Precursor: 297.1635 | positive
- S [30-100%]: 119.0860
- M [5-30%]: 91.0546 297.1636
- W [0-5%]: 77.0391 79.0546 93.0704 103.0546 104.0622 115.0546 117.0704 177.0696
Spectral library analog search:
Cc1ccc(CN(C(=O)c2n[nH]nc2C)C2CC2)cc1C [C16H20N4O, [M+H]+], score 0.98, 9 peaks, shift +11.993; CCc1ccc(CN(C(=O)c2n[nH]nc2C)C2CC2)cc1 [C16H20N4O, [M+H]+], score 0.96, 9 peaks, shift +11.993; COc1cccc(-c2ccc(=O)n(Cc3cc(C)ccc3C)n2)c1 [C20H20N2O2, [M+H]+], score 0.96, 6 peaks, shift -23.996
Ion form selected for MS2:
[M+H]+
Molecular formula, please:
C15H24N2O2S
Formula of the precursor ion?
C15H25N2O2S+
Detected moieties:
tertiary amine, sulfonamide, benzene ring, pyrrolidine
Resolved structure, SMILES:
CCNS(=O)(=O)C1CCN(Cc2cccc(C)c2C)C1
Instrument:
Bruker timsTOF Pro 2
CE:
20/40/60 eV combined
CCS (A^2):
171.0
